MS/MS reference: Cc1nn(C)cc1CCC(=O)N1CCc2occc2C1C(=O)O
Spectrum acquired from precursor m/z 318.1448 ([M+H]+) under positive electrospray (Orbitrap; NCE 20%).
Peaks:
productMz <- c(109.0760, 122.0601, 124.0757, 139.0390, 151.0866, 168.0656, 169.0973, 272.1396, 274.1553, 318.1448)
height <- c(0.34, 0.28, 0.03, 0.04, 1.00, 0.51, 0.26, 0.03, 0.04, 0.56)
